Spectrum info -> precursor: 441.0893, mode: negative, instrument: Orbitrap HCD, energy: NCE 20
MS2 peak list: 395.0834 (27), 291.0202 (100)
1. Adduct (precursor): [M+HCOO]-
2. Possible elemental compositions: C18H21ClN2O4S (+0.1 ppm), C18H18ClF5O2 (-1.1 ppm), C15H19ClF2N2O6 (+2.8 ppm), C12H25FO9S2 (-3.3 ppm), C21H20ClF3S (-3.9 ppm); 104 CHNOPSFCl formulas within 5 ppm
3. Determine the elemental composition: C18H21ClN2O4S
4. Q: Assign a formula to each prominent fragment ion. 395.0834 C18H20ClN2O4S-
5. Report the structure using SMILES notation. COc1ccc(NC(=O)CN(CCc2ccccc2)S(C)(=O)=O)cc1Cl
